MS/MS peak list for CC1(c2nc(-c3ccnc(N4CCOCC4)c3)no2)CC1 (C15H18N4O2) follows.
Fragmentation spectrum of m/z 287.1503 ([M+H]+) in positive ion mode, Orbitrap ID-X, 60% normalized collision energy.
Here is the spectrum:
>30%: [162.066]
5-30%: [55.054 [C4H7+] 91.029 [C5H3N2+] 137.035 146.071 [C8H8N3+] 206.093]
<5%: [144.056 [C8H6N3+] 190.098]
